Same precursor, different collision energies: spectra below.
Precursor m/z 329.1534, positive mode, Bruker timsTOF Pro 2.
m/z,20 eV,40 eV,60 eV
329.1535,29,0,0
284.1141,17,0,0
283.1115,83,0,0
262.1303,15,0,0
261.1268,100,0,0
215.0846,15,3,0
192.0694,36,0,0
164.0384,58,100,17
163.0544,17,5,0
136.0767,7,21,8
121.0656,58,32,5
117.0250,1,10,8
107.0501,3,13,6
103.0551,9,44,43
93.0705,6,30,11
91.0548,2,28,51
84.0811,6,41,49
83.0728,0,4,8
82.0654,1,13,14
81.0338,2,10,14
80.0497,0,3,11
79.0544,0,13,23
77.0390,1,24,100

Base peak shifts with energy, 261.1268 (C11H21N2O3S+) first, then 77.0390 (C6H5+) at the top of the ramp.
Which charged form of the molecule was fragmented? [M+H]+. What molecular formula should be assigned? C15H24N2O4S. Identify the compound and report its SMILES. CCOC1CCCN(S(=O)(=O)N2CCCC2c2ccco2)C1.
